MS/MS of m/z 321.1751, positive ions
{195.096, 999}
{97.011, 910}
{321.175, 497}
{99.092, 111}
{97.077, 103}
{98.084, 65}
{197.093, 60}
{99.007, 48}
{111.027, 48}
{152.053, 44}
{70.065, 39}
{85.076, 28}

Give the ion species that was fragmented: [M+H]+. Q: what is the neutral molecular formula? C16H24N4OS. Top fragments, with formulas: 195.096 C10H15N2S+; 99.092 C5H11N2+; 97.011 C5H5S+. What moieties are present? tertiary amine, piperazine, thiophene. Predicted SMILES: CC(C)(C)c1nnc(CN2CCN(Cc3ccsc3)CC2)o1. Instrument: Bruker timsTOF Pro 2. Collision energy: stepped 20/40/60 eV. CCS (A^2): 178.0.
